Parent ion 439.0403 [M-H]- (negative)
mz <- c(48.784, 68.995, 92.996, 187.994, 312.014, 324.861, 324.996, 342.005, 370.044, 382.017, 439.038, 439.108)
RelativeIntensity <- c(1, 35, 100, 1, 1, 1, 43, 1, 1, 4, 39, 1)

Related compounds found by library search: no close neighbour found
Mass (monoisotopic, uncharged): 440.0475
Possible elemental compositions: C16H11ClF6N4O2 (+0.2 ppm), C17H15ClF5N2O2P (-0.9 ppm), C17H16ClF3O8 (-2.3 ppm), C18H14F2N2O7S (-3.2 ppm), C16H23Cl2N2O4PS (-4.0 ppm); 188 CHNOPSFCl formulas within 5 ppm
MolecularFormula: C16H11ClF6N4O2
Can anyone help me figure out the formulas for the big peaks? 68.995 CF3-
Propose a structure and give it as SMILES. Cn1c2c(c(=O)n(C)c1=O)C(C(F)(F)F)(C(F)(F)F)N=C(c1ccc(Cl)cc1)N2
MS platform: Orbitrap ID-X, MSn scans merged into one pseudo-MS2
Collision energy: stepped or merged NCE 20/30/40/60
